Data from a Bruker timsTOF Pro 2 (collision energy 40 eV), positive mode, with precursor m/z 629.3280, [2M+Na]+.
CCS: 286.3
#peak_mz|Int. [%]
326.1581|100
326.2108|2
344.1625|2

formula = C15H21N5O2
rdbe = 8
